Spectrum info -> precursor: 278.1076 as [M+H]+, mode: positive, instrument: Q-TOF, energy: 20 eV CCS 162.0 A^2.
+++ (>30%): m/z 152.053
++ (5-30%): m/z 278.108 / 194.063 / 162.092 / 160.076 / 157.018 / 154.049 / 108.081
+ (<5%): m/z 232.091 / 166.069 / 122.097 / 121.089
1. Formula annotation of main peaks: 194.063 C10H12NOS+, 160.076 C10H10NO+, 157.018 C4H5N4OS+, 152.053 C8H10NS+, 108.081 C7H10N+
2. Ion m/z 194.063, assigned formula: C10H12NOS+
3. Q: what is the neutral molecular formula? C12H15N5OS
4. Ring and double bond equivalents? 8
5. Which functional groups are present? amide; thioether; benzene ring
6. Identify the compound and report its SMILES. Cc1cccc(NC(=O)CSc2nnnn2C)c1C
